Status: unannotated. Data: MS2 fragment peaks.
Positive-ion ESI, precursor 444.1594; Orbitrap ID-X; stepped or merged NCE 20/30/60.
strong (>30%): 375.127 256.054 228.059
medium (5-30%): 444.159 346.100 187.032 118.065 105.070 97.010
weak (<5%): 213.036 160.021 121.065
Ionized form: [M+H]+
Formula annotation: C23H21N7OS
What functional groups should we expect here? amide, benzene ring, pyridine, thiophene, pyrazole
Tentative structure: Cc1nn(C)c2nc(-c3cccs3)cc(C(=O)NCc3ccccc3Cn3cncn3)c12
